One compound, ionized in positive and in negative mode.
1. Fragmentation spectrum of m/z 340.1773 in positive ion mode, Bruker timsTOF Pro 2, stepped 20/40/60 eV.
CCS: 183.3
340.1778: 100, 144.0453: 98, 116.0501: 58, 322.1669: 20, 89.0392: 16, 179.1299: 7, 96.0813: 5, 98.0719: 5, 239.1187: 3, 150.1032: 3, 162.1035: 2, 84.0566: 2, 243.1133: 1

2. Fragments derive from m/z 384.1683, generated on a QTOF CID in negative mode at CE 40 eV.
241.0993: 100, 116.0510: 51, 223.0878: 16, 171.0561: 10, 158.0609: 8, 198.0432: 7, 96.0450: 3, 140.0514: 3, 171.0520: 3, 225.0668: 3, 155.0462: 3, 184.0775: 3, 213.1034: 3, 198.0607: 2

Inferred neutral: 339.1700 from 340.1773 as [M+H]+; 339.1701 from 384.1683 as [M+HCOO]-
So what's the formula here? C18H21N5O2. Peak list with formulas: from the [M+HCOO]- precursor, 241.0993 C14H13N2O2-, 223.0878 C14H11N2O-, 171.0561 C10H7N2O-, 158.0609 C10H8NO-, 116.0510 C8H6N-. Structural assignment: Cc1cc(C#N)ccc1C(=O)N1CCCC(O)(Cc2nncn2C)C1.
